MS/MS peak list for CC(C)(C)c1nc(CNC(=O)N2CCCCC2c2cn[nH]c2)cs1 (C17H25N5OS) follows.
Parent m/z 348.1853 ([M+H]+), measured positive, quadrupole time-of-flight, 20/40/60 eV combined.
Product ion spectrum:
80.050=0.08 <C5H6N+>
81.045=0.26 <C4H5N2+>
98.007=0.29 <C4H4NS+>
107.061=0.11 <C6H7N2+>
133.077=0.07 <C8H9N2+>
135.092=0.11 <C8H11N2+>
152.119=0.38 <C8H14N3+>
154.069=1.00 <C8H12NS+>
171.096=0.36 <C8H15N2S+>
178.098=0.22 <C9H12N3O+>
197.075=0.57 <C9H13N2OS+>
348.186=0.49 <C17H26N5OS+>
CCS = 184.0
